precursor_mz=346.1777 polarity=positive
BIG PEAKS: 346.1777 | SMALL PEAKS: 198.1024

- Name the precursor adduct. [M+H]+
- Write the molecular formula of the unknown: C19H19N7
- Give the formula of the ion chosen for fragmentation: C19H20N7+
- Structural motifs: nitrile, pyridine, pyrrolidine, imidazole
- Canonical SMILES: Cn1c(N2CCC3CN(c4ccc(C#N)cn4)CC32)nc2cccnc21
- MS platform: Orbitrap ID-X
- Which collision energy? NCE 20
